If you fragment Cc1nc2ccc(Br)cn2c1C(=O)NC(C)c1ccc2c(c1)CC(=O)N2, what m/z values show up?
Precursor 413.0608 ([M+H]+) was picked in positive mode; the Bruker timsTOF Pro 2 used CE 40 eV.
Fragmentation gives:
# DOMINANT
160.077 [C10H10NO+]; 253.992
# INTERMEDIATE
132.081 [C9H10N+]; 208.973 [C8H6BrN2+]; 210.966; 210.975; 210.986; 236.966
# MINOR
155.941; 208.968; 212.988; 256.998
Ion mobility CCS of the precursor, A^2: 198.1
